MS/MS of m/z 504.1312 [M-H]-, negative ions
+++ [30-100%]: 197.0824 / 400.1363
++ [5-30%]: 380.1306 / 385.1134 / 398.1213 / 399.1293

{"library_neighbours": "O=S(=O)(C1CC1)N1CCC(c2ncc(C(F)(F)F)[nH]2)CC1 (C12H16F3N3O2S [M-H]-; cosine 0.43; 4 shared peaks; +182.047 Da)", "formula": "C26H21F2N5O2S", "groups": "aniline nitrogen, sulfonamide, benzene ring, imidazole, pyrazole, aryl fluoride", "smiles": "C1(S(=O)(=O)Nc2cc(-c3ccc(F)cc3F)cc(-n3cnc4cc(-c5cnn(C)c5)ccc43)c2)CC1", "instrument": "Orbitrap ID-X", "collision_energy": "NCE 60"}
